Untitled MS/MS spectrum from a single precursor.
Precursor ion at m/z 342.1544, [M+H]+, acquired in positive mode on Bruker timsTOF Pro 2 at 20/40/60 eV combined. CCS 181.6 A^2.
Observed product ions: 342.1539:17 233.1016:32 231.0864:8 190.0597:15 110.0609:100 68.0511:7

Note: [M+H]+ assumed; M = 342.1544 - 1.0073 = 341.1471 Da.
Formula: C15H18F3N5O, +2.3 ppm, RDBE 8 (one of 42 candidates at 10 ppm).
Assign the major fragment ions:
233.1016 C9H12F3N4+, loss of C6H7NO
231.0864 C9H10F3N4+, loss of C6H9NO
190.0597 C7H7F3N3+, loss of C8H12N2O
110.0609 C6H8NO+, loss of C9H11F3N4
68.0511 C4H6N+, loss of C11H13F3N4O
Pretty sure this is Cc1noc(C)c1CN1CCN(c2nccc(C(F)(F)F)n2)CC1 - formula checks out as C15H18F3N5O.
